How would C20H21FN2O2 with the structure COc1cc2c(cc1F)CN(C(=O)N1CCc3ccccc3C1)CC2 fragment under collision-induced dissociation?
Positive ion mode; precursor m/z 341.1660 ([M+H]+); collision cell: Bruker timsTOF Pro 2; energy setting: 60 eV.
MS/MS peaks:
intense [30-100%]: 115.055 [C9H7+],142.066 [C10H8N+] | moderate [5-30%]: 91.055,105.070 [C8H9+],116.052,117.070 [C9H9+],140.050,160.077,164.051 [C9H7FNO+],165.060 [C9H8FNO+],193.054 [C10H8FNO2+] | faint [0-5%]: 89.039,109.045 [C7H6F+],145.053 [C9H7NO+],147.049 [C9H6FN+],148.056 [C9H7FN+],150.048 [C9H7FO+],175.044 [C10H6FNO+],178.031 [C9H5FNO2+],190.067 [C11H9FNO+]
CCS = 181.9
